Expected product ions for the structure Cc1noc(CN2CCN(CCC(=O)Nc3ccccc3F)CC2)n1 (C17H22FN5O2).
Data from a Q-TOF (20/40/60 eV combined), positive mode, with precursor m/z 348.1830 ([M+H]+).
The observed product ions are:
MAJOR [>30%] | 111.092 [C6H11N2+]	195.125	348.184 [C17H23FN5O2+]
MODERATE [5-30%] | 83.060 [C4H7N2+]	98.084 [C5H10N2+]	264.152 [C14H19FN3O+]
MINOR [<5%] | 82.065 [C5H8N+]	97.076 [C5H9N2+]	127.123 [C7H15N2+]	153.103 [C8H13N2O+]	154.099
Collision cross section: 188.5
